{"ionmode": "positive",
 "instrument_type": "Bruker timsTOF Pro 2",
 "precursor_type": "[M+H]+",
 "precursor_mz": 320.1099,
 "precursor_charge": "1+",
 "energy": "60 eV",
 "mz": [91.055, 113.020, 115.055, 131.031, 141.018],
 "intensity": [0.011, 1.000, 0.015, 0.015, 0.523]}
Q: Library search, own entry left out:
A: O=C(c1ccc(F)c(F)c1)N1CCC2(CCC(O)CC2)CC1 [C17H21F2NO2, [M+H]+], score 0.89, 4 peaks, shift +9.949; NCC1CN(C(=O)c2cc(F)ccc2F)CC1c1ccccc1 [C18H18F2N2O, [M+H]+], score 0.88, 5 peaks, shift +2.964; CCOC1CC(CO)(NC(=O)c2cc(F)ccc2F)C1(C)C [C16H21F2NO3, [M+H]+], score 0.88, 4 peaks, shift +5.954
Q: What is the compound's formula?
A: C17H15F2NO3
Q: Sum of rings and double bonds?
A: 10
Q: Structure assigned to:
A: 3-[(3,5-difluorophenyl)formamido]-2-methyl-2-phenylpropanoic acid
Q: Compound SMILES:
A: c1c(F)cc(F)cc1C(=O)NCC(C)(C(=O)O)c1ccccc1
